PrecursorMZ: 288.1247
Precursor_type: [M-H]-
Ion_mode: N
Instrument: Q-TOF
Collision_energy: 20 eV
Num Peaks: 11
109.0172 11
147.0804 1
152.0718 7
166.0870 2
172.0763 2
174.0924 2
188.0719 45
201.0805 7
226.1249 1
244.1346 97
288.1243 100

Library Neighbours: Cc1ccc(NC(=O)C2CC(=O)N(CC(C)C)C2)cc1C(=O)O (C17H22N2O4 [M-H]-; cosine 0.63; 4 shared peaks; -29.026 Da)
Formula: C16H19NO4
Fragments: 244.1346 C15H18NO2-; 201.0805 C12H11NO2-; 188.0719 C11H10NO2-; 152.0718 C8H10NO2-; 109.0172 C5H3NO2-
Neutral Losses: CO2 (carbon dioxide) to 244.1346
Groups: carboxylic acid, imide
Smiles: C(C)(C)C(C(=O)O)N1C(=O)C2C3C=CC(C4CC34)C2C1=O
